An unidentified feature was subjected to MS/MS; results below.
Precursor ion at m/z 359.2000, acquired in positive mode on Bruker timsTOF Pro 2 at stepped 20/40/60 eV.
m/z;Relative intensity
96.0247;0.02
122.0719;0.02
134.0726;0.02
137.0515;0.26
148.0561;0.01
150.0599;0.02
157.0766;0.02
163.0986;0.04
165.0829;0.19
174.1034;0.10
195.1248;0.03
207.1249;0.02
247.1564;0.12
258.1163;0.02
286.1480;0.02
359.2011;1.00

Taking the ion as [M+H]+, the neutral mass is 359.2000 - 1.0073 = 358.1927 Da.
Mass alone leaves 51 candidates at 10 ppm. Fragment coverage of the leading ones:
C15H24F2N6O2 -0.4 ppm, 91%
C16H28FN4O2P -1.9 ppm, 94%
C18H23FN6O +2.8 ppm, 98%
C18H31FN2S2 +4.1 ppm, 70%
C15H27FN6OS -6.7 ppm, 91%
Formula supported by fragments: C18H23FN6O, +2.8 ppm, RDBE 10.
Product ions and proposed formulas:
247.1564 C13H19N4O+, loss of C5H5FN2
195.1248 C9H15N4O+, loss of C9H9FN2
165.0829 C9H10FN2+, loss of C9H14N4O
137.0515 C7H6FN2+, loss of C11H18N4O
Substructures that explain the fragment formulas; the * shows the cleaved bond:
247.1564 *C1CCN(c2nc(C(=O)N(C)C)nc(C)c2C)C1
195.1248 *N(*)c1nc(C(=O)N(C)C)nc(C)c1C
165.0829 *CCC(C*)Nc1ncccc1F
The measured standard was 4-[(3R)-3-[(3-fluoropyridin-2-yl)amino]pyrrolidin-1-yl]-N,N,5,6-tetramethylpyrimidine-2-carboxamide (C18H23FN6O), SMILES Cc1nc(C(=O)N(C)C)nc(N2CCC(Nc3ncccc3F)C2)c1C.
